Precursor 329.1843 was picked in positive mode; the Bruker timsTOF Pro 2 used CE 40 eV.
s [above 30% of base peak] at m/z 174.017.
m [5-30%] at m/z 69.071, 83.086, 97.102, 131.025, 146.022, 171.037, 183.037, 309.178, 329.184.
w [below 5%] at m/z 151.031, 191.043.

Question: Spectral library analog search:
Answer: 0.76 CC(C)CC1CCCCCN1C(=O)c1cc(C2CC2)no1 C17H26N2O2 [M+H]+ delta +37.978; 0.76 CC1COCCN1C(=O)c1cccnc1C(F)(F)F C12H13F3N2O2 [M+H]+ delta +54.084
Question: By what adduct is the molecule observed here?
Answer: [M+H]+
Question: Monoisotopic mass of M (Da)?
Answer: 328.1762
Question: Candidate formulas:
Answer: C12H21FN8O2 (-0.4 ppm), C12H29FN4OS2 (+1.0 ppm), C17H23F3N2O (+2.4 ppm), C17H29ClN2S (+9.2 ppm); 33 CHNOPSFCl formulas within 10 ppm
Question: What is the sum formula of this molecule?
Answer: C17H23F3N2O
Question: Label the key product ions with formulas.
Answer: 309.178 C17H23F2N2O+; 174.017 C7H3F3NO+; 146.022 C6H3F3N+
Question: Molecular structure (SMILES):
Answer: CCC1(CC)CCCN(C(=O)c2cnccc2C(F)(F)F)CC1
